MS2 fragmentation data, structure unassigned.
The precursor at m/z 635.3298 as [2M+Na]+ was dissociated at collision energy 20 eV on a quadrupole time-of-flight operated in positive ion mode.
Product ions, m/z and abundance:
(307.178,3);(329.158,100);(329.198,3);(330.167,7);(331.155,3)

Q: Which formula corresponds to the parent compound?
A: C15H22N4O3
Q: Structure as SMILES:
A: C1C(CN(C)c2cccnn2)OCCN1C1CC(C)OC1=O
